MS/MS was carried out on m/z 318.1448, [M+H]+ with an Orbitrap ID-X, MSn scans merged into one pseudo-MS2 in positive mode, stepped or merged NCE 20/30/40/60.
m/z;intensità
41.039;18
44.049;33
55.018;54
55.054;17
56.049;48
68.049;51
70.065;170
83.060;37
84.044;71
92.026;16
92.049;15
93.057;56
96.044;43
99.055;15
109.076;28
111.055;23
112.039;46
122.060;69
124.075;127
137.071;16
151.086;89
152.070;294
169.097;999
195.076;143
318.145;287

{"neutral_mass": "317.1376", "precursor_ion": "C16H20N3O4+", "fragments": "195.076 C9H11N2O3+, 169.097 C8H13N2O2+, 152.070 C8H10NO2+, 124.075 C7H10NO+, 70.065 C4H8N+", "diagnostic_ions": "70.065 = pyrrolinium (proline/pyrrolidine immonium)", "formula": "C16H19N3O4", "rdbe": "9", "groups": "imide, methoxy, urea, benzene ring", "smiles": "COc1ccc(NC(=O)N2CC(CN3C(=O)CCC3=O)C2)cc1", "name": "3-[(2,5-Dioxopyrrolidin-1-yl)methyl]-N-(4-methoxyphenyl)azetidine-1-carboxamide"}
